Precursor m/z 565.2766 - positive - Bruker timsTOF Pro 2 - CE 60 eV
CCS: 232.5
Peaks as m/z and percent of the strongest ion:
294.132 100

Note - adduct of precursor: [2M+Na]+
Candidate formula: C14H17N5O
